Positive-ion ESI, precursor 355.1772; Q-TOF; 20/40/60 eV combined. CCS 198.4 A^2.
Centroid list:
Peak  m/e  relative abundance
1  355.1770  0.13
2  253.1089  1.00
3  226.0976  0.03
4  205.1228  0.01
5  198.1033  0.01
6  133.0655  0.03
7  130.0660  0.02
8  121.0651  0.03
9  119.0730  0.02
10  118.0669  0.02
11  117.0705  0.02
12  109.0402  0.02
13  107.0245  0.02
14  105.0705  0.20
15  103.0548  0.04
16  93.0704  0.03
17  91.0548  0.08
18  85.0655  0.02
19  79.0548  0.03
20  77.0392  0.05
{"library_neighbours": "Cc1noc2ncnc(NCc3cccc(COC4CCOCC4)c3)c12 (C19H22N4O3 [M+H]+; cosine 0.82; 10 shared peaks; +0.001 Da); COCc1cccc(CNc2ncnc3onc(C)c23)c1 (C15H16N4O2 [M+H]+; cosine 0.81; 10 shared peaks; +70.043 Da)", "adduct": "[M+H]+", "formula": "C19H22N4O3", "fragments": "253.1089 C14H13N4O+; 105.0705 C8H9+; 91.0548 C7H7+", "groups": "benzene ring, pyrimidine", "smiles": "C1(OCc2ccc(CNc3ncnc4onc(C)c34)cc2)CCOCC1"}
